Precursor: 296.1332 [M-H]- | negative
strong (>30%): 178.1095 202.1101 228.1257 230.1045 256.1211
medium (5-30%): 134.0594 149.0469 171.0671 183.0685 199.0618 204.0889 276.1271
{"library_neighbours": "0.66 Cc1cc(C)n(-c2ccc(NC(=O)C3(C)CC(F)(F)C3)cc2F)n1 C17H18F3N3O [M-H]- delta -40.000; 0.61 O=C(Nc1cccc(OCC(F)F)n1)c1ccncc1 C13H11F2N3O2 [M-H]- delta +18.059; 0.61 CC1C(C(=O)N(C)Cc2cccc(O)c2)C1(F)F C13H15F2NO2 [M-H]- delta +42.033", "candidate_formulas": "C13H17F2N5O (+1.2 ppm), C13H25F2NS2 (+2.8 ppm), C11H22F2N3O2P (-4.4 ppm), C14H26Cl2FN (-7.3 ppm); 19 CHNOPSFCl formulas within 10 ppm", "formula": "C13H17F2N5O", "smiles": "O=C(Nc1cnc(N2CCNCC2)nc1)C1CC(F)(F)C1", "instrument": "Bruker timsTOF Pro 2", "collision_energy": "40 eV", "ccs": "174.6"}
